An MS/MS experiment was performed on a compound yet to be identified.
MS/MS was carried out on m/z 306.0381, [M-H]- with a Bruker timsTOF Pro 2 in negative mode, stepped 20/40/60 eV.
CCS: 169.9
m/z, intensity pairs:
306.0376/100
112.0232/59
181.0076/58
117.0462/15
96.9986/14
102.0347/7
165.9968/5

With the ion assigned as [M-H]-, the free molecule has mass 306.0381 + 1.0073 = 307.0454.
69 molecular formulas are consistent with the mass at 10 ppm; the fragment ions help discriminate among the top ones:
C13H13N3O2S2 +1.5 ppm, 100%
C10H14FN3O3S2 -2.2 ppm, 100%
C8H14ClN7S2 +4.3 ppm, 100%
Fragment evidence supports C13H13N3O2S2 and C8H14ClN7S2 equally; accepted formula C13H13N3O2S2 at +1.5 ppm with RDBE 9.
Interpretation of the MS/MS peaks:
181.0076 C7H5N2O2S-, loss of C6H7NS
165.9968 C7H4NO2S-, loss of C6H8N2S
112.0232 C5H6NS-, loss of C8H6N2O2S
102.0347 C7H4N-, loss of C6H8N2O2S2
96.9986 C4H3NS-, loss of C9H9N2O2S
Solution: 3-cyano-N-[2-(4-methyl-1,3-thiazol-2-yl)ethyl]benzene-1-sulfonamide (C13H13N3O2S2), SMILES Cc1csc(CCNS(=O)(=O)c2cccc(C#N)c2)n1.
